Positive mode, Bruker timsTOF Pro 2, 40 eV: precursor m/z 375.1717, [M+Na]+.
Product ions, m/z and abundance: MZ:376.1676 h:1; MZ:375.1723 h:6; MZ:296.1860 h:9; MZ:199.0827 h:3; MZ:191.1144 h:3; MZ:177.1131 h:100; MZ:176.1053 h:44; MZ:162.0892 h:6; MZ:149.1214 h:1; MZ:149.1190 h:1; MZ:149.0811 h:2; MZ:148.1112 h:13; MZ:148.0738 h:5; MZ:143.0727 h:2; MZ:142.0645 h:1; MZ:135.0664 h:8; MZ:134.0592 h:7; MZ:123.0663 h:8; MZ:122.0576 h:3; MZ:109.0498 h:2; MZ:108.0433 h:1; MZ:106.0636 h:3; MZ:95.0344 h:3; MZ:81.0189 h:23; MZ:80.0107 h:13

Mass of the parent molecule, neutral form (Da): 352.1821. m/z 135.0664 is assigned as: C6H10NNaO+. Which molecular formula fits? C18H28N2O3S. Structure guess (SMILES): Cc1ccccc1N(CC(=O)N(C)C1CCCCCC1)S(C)(=O)=O.
